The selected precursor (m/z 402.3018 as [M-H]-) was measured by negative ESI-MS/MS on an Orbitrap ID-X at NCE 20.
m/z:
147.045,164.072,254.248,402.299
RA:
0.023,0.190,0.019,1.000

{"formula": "C25H41NO3", "rdbe": "6", "class": "Amino acids, peptides, and analogues", "smiles": "CC(C)CCCCCCCCCCCCC(=O)NC(Cc1ccccc1)C(=O)O", "name": "2-(14-methylpentadecanoylamino)-3-phenylpropanoic acid"}
